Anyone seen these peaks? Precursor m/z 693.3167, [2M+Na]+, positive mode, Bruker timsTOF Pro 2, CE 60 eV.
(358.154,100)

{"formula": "C20H21N3O2"}
